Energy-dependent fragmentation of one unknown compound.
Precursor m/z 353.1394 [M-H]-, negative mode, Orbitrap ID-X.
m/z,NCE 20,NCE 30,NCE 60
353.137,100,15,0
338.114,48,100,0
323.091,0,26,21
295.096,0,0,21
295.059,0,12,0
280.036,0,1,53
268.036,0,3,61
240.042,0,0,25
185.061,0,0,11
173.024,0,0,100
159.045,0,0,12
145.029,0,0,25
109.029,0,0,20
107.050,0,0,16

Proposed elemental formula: C21H22O5
Structural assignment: COc1cc2oc(-c3ccc(O)cc3O)cc2c(OC)c1CC=C(C)C
Record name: Gancaonin I
Commonly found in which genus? Glycyrrhiza
